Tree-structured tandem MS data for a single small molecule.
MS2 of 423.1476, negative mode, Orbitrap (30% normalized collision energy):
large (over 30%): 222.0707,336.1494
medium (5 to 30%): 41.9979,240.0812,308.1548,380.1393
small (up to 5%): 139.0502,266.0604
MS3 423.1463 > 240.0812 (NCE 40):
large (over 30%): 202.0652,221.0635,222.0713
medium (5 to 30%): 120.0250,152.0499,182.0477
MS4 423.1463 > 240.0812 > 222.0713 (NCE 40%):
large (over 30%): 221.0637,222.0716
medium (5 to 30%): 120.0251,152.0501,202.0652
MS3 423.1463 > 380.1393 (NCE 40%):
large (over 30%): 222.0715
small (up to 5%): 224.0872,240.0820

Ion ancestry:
C22H20FN4O4- -(CHNO)-> C21H19FN3O3-
Question: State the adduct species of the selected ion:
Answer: [M-H]-
Question: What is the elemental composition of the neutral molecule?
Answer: C22H21FN4O4
Question: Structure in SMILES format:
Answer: NC(=O)NCCCC(NC(=O)c1cc(-c2ccc(F)cc2)nc2ccccc12)C(=O)O
Question: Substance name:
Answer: EiM08-22274
